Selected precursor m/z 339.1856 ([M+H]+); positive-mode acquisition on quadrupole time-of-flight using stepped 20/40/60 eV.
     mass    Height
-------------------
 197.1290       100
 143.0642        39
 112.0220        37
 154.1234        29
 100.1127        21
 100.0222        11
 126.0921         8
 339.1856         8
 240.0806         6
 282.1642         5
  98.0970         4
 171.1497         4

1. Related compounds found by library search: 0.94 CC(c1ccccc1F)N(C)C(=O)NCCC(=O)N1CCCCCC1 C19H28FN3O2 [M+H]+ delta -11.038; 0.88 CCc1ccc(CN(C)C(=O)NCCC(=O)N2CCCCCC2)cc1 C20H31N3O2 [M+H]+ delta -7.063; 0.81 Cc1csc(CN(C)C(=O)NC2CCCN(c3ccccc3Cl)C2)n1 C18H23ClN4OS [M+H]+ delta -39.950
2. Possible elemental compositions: C16H23F5N2 (+0.5 ppm), C16H26N4O2S (+2.0 ppm), C11H27ClN8S (+4.5 ppm), C9H23FN10OS (+6.6 ppm), C13H22N8O3 (-9.4 ppm); 37 CHNOPSFCl formulas within 10 ppm
3. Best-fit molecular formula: C16H26N4O2S
4. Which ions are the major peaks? 197.1290 C10H17N2O2+; 154.1234 C9H16NO+; 143.0642 C6H11N2S+; 112.0220 C5H6NS+; 100.1127 C6H14N+
5. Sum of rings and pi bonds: 6
6. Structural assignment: Cc1ncc(CN(C)C(=O)NCCC(=O)N2CCCCCC2)s1
